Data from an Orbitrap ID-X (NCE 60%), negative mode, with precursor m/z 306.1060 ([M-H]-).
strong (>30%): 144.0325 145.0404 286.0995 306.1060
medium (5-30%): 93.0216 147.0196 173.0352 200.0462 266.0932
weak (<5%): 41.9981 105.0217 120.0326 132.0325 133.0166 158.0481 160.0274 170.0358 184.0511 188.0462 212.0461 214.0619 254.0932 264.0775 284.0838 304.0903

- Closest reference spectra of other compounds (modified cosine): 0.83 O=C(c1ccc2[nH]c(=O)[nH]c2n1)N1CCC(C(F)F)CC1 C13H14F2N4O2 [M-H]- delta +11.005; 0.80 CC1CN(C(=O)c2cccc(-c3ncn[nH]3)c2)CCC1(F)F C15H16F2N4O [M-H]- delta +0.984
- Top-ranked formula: C15H15F2N3O2
- Assigned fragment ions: 286.0995 C15H13FN3O2-, 145.0404 C8H5N2O-, 144.0325 C8H4N2O-
- Loss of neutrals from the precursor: FH (hydrogen fluoride) to 286.0995
- Write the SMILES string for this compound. c1cc2c(=O)[nH]cnc2cc1C(=O)N1CCC(C(F)F)CC1
